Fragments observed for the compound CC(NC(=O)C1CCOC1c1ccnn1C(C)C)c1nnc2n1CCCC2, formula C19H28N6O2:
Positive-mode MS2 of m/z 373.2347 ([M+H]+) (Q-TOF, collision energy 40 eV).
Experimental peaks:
108.0565 3 C5H6N3+
121.0769 4 C7H9N2+
124.0878 32 C6H10N3+
147.0561 2 C8H7N2O+
150.1032 100 C8H12N3+
165.0666 6 C8H9N2O2+
167.1299 20 C8H15N4+
181.1344 2 C10H17N2O+
193.1089 75 C9H13N4O+
331.1890 4 C16H23N6O2+
Ion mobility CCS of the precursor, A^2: 188.2
